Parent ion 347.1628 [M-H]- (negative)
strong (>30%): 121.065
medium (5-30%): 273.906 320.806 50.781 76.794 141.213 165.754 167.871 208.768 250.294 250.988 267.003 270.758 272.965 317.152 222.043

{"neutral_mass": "348.1699", "formula": "C19H20N6O", "fragments": "317.152 C18H17N6-; 222.043 C11H4N5O-; 121.065 C8H9O-", "rdbe": "13", "smiles": "N#Cc1ccncc1C(=O)N1CC(c2nc(C3CC3)n[nH]2)C(C2CC2)C1", "instrument": "Bruker timsTOF Pro 2", "collision_energy": "60 eV", "ccs": "197.7"}
